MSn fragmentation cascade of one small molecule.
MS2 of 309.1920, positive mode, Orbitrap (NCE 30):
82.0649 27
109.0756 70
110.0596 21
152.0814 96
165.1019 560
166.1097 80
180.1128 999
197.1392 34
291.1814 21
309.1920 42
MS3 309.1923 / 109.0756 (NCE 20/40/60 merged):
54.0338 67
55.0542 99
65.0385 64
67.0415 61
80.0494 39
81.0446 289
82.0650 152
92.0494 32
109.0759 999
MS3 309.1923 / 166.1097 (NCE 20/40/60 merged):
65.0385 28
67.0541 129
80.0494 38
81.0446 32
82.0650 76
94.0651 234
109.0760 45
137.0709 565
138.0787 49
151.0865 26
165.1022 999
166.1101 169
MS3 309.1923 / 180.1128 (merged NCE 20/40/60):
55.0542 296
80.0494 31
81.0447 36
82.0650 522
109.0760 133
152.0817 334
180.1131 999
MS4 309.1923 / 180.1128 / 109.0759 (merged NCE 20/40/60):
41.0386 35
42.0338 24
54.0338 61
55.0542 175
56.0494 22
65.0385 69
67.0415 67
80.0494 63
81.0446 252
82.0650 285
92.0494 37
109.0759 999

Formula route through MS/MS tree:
C15H25N4O3+, minus C9H16N2O3 gives C6H9N2+
C15H25N4O3+, minus C6H11N2O2 gives C9H14N2O+
C15H25N4O3+, minus C6H11NO2 gives C9H14N3O+, minus C3H5NO gives C6H9N2+
ADDUCT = [M+H]+
FORMULA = C15H24N4O3
SMILES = CCNC(=O)N1CCCCC1c1nnc(C2CCOCC2)o1
